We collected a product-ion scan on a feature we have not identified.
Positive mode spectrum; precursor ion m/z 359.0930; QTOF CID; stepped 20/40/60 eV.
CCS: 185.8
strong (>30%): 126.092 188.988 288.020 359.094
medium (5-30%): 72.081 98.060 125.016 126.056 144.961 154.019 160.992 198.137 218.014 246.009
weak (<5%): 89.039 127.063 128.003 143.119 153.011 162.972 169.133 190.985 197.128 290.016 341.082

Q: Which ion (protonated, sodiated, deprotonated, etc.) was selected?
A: [M+H]+
Q: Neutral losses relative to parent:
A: C4H9N (pyrrolidine) to 288.020
Q: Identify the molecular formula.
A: C16H20Cl2N2O3
Q: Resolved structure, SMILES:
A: CC(Oc1ccc(Cl)cc1Cl)C(=O)NCCC(=O)N1CCCC1
